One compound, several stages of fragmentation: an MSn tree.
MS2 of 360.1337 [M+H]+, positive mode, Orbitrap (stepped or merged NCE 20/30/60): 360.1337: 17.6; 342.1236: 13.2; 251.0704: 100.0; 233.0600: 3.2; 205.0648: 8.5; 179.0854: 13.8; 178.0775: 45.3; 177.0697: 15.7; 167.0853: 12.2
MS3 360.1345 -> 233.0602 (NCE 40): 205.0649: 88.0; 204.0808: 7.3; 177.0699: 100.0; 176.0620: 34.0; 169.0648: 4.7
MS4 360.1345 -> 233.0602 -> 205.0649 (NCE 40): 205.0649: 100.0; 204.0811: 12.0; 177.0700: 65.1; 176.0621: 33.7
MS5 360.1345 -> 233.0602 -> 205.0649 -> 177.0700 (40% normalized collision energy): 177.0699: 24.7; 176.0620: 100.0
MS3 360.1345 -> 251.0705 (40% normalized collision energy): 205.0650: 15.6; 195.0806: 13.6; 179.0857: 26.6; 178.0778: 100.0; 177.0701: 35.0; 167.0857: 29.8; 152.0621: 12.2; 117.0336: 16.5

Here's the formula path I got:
C21H18N3O3+ -(C5H9N3O)-> C16H9O2+ -(CO)-> C15H9O+ -(CO)-> C14H9+
C21H18N3O3+ -(C5H7N3)-> C16H11O3+
Q: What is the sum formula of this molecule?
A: C21H17N3O3
Q: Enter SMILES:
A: c1c(C(=O)NCc2ncccn2)ccc2c1CC(c1ccccc1)OC2=O
